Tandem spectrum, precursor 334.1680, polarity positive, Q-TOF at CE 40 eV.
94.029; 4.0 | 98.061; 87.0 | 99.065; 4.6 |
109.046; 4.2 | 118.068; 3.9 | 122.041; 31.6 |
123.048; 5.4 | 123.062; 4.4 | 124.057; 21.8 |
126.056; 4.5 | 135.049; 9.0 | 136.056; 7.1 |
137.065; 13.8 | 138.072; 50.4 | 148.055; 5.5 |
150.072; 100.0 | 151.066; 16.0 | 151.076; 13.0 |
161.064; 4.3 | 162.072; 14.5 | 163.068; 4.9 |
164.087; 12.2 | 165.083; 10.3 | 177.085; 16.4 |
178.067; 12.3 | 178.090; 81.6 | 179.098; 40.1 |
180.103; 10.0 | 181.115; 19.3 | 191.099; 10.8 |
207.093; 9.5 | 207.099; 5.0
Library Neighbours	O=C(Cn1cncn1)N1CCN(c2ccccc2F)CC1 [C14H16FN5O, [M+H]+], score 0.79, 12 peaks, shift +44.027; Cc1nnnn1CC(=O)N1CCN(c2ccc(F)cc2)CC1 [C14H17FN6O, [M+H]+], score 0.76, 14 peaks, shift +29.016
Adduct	[M+H]+
Formula	C16H20FN5O2
Fragments	181.115 C10H14FN2+; 179.098 C10H12FN2+; 178.090 C10H11FN2+; 150.072 C9H9FN+; 138.072 C8H9FN+; 124.057 C7H7FN+; 122.041 C7H5FN+; 98.061 C5H8NO+
Groups	amide; methoxy; aniline nitrogen; benzene ring; piperazine; aryl fluoride
Smiles	COCc1cn(CC(=O)N2CCN(c3ccc(F)cc3)CC2)nn1
